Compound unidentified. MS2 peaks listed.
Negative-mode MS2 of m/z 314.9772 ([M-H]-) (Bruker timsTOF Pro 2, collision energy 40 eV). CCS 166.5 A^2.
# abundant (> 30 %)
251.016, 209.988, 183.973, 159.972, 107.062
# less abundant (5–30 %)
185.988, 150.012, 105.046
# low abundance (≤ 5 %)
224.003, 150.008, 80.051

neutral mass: 315.9840
precursor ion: C12H9Cl2N2O2S-
fragments: 107.062 C6H7N2-, 105.046 C6H5N2-, 80.051 C5H6N-
formula: C12H10Cl2N2O2S
rdbe: 8
groups: aniline nitrogen; sulfonamide; benzene ring; pyridine; aryl chloride
smiles: Cc1ccnc(NS(=O)(=O)c2ccc(Cl)c(Cl)c2)c1
name: 3,4-dichloro-N-(4-methylpyridin-2-yl)benzene-1-sulfonamide
